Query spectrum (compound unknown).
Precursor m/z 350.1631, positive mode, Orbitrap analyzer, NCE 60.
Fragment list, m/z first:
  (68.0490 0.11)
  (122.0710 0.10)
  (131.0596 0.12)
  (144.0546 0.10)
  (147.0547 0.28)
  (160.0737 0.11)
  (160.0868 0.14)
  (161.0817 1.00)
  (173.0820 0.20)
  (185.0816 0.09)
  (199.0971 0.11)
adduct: [M+H]+
formula: C16H23N5O2S
smiles: CCCCS(=O)(=O)N1CCN(c2ccc(-n3cccc3)nn2)CC1
